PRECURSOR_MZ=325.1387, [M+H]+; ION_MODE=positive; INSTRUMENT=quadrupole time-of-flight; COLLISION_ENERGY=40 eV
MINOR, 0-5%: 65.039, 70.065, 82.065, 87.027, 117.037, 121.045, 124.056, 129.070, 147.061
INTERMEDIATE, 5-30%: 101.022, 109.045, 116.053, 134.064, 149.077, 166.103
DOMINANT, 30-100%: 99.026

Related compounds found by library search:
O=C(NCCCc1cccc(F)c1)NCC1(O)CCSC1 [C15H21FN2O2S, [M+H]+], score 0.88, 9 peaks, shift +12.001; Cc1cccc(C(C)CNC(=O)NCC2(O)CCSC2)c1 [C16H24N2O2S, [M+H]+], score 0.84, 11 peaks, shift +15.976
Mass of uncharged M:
324.1308
What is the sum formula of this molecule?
C16H21FN2O2S
What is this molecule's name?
3-{[1-(2-fluorophenyl)cyclopropyl]methyl}-1-[(3-hydroxythiolan-3-yl)methyl]urea
Suggested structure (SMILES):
O=C(NCC1(O)CCSC1)NCC1(c2ccccc2F)CC1
